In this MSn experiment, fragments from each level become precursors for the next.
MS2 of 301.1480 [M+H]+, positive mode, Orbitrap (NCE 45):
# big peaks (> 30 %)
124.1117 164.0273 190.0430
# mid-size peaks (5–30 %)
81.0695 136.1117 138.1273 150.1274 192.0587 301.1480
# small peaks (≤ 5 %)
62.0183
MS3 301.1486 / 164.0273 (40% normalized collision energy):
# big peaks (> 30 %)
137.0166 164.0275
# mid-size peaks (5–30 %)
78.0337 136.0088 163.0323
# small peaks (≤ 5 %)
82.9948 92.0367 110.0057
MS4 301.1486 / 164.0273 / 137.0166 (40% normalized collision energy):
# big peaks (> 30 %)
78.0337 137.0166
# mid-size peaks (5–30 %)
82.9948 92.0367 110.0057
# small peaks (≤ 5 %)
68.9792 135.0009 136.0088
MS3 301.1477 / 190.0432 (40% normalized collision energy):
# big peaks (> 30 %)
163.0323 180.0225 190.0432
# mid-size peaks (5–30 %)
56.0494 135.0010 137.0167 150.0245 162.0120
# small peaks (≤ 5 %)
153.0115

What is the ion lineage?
C16H21N4S+, minus C9H15N gives C7H6N3S+, minus CHN gives C6H5N2S+
C16H21N4S+, minus C7H13N gives C9H8N3S+
Formula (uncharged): C16H20N4S. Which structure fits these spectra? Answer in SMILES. c1cc2sc(N3CC(N4CC5CCCC5C4)C3)nc2cn1.
